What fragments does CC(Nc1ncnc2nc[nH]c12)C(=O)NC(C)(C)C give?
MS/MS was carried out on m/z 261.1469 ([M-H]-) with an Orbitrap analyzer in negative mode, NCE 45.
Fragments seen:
# DOMINANT (above 30% of base peak)
134.0466, 160.0621
# INTERMEDIATE (5-30%)
122.0354, 133.0387, 173.0336, 188.0569
# MINOR (below 5%)
68.0249, 92.0248, 108.0197, 119.0356, 146.0465, 261.1467
